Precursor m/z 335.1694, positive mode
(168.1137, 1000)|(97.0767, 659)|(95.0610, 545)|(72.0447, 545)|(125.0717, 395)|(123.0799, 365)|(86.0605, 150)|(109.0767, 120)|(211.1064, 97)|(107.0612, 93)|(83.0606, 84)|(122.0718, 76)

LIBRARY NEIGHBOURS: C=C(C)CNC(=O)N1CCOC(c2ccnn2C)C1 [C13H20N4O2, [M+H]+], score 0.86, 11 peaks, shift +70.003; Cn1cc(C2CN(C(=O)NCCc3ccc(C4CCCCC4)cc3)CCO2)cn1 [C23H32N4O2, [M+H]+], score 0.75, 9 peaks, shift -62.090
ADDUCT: [M+H]+
NEUTRAL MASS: 334.1617
CANDIDATE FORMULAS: C14H21F3N4O2 (+1.4 ppm), C8H24ClFN8O3 (-6.8 ppm), C11H25F3N4O2S (-8.7 ppm), C16H24F2O5 (+8.8 ppm); 38 CHNOPSFCl formulas within 10 ppm
FORMULA: C14H21F3N4O2
FRAGMENTS: 97.0767 C5H9N2+; 86.0605 C4H8NO+; 72.0447 C3H6NO+
RDBE: 5
SMILES: CC(C)C(NC(=O)N1CCOC(c2ccnn2C)C1)C(F)(F)F
INSTRUMENT: Bruker timsTOF Pro 2
COLLISION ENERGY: 40 eV
CCS: 177.4
